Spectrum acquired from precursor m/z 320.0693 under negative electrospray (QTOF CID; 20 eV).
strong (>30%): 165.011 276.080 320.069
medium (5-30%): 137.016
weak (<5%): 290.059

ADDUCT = [M-H]-
NEUTRAL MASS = 321.0768
CANDIDATE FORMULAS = C16H16ClNO4 (-0.7 ppm), C11H13F2N3O6 (-2.1 ppm), C9H18F3N3O2S2 (-8.3 ppm), C6H15Cl2F2N9 (-9.3 ppm); 74 CHNOPSFCl formulas within 10 ppm
FORMULA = C16H16ClNO4
FRAGMENTS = 276.080 C15H15ClNO2-; 165.011 C9H6ClO-; 137.016 C8H6Cl-
NEUTRAL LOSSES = CO2 (carbon dioxide) to 276.080
SMILES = Cc1c(C(=O)N2CCC(C)(C(=O)O)C2)oc2c(Cl)cccc12
